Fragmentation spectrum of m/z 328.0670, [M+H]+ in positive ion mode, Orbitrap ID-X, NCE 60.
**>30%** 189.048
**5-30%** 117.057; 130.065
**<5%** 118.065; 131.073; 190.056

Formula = C17H14ClN3S
Smiles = Cc1csc(=NN=Cc2ccccc2Cl)n1-c1ccccc1
